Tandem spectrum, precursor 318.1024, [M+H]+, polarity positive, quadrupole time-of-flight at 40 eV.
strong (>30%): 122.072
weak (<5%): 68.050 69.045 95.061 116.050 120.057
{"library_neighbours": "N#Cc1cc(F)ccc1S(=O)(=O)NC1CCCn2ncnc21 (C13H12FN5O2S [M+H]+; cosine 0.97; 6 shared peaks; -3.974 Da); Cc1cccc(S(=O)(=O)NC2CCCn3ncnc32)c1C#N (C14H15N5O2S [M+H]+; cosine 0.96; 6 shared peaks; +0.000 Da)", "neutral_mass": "317.0946", "formula": "C14H15N5O2S", "smiles": "Cc1ccc(C#N)cc1S(=O)(=O)NC1CCCn2ncnc21"}
